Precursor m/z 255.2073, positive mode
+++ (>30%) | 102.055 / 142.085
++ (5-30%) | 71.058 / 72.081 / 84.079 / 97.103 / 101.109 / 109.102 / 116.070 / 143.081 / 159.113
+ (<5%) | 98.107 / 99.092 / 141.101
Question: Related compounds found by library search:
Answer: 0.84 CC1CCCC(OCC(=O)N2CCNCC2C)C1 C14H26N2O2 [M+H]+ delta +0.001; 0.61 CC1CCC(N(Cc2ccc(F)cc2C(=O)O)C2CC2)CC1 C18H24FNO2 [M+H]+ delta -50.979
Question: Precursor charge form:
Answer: [M+H]+
Question: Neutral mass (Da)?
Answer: 254.1994
Question: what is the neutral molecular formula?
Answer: C14H26N2O2
Question: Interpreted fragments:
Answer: 159.113 C7H15N2O2+, 143.081 C6H11N2O2+, 142.085 C7H12NO2+, 116.070 C5H10NO2+, 102.055 C4H8NO2+, 101.109 C5H13N2+, 84.079 C5H10N+, 72.081 C4H10N+
Question: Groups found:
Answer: amide, secondary amine, piperazine
Question: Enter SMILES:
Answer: C1CN(C(=O)COC2CCCCC2C)CC(C)N1
Question: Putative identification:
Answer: 2-[(2-methylcyclohexyl)oxy]-1-(3-methylpiperazin-1-yl)ethan-1-one
Question: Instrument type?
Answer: Bruker timsTOF Pro 2
Question: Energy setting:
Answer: 40 eV
Question: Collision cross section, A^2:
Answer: 164.5
